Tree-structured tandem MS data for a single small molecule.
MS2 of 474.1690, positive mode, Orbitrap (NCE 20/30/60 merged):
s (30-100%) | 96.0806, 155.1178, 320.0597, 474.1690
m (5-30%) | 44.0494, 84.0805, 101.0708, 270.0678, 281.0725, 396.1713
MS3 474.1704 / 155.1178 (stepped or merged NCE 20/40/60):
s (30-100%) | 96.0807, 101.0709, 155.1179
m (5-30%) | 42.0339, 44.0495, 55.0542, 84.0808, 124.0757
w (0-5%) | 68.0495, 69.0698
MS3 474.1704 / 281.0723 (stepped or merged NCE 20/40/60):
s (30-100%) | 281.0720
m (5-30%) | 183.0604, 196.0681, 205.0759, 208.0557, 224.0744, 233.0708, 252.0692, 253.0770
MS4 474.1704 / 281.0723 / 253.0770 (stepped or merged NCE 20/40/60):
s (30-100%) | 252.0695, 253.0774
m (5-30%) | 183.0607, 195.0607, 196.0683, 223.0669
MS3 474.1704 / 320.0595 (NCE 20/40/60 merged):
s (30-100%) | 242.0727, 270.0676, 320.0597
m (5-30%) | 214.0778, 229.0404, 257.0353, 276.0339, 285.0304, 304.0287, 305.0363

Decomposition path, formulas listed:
C23H26ClFN5O3+, minus C15H11ClFN3O2 gives C8H15N2O+
C23H26ClFN5O3+, minus C7H16ClN3O gives C16H10FN2O2+, minus CO gives C15H10FN2O+
C23H26ClFN5O3+, minus C8H14N2O gives C15H12ClFN3O2+
{"adduct": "[M+H]+", "formula": "C23H25ClFN5O3", "smiles": "CNC(=O)CN1CCC(Oc2cc3c(Nc4cccc(Cl)c4F)ncnc3cc2OC)CC1", "name": "Sapitinib"}
